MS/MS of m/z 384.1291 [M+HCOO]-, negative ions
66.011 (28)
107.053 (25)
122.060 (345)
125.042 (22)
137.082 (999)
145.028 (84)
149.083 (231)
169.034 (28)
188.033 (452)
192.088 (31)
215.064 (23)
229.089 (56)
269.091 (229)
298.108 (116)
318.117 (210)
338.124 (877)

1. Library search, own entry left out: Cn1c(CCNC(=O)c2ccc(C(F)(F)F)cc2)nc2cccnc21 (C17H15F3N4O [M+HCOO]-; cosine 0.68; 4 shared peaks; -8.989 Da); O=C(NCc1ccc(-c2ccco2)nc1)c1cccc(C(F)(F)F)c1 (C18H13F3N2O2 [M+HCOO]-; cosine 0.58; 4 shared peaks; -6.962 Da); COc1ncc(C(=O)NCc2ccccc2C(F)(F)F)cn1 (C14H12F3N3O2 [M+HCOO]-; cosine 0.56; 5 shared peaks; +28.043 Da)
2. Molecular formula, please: C15H16F3N5O
3. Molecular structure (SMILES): Cn1nc(C2CCCN2C(=O)c2ccc(F)c(C(F)F)c2)nc1N
4. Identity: 3-{1-[3-(difluoromethyl)-4-fluorobenzoyl]pyrrolidin-2-yl}-1-methyl-1H-1,2,4-triazol-5-amine
5. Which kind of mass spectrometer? Bruker timsTOF Pro 2
6. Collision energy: 40 eV
7. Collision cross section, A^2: 185.2
